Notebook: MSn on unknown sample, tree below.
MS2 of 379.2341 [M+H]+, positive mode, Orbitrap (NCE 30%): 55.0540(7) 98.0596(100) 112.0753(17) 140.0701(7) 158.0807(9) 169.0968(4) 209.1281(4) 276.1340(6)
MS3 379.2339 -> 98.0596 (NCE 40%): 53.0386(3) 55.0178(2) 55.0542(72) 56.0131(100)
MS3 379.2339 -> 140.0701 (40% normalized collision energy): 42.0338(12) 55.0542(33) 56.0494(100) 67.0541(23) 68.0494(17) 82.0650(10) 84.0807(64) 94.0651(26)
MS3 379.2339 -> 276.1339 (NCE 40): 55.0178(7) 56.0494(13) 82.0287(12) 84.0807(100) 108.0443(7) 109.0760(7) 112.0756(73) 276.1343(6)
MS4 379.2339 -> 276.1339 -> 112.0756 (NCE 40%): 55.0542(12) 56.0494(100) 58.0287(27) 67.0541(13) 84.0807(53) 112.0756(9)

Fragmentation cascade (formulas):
C19H31N4O4+ -(C14H23N3O3)-> C5H8NO+
C19H31N4O4+ -(C5H13NO)-> C14H18N3O3+ -(C8H8N2O2)-> C6H10NO+
Question: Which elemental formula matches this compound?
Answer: C19H30N4O4
Question: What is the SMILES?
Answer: COCC1(c2noc(C3CCN(C(=O)N4CCCC4)CC3)n2)CCOCC1
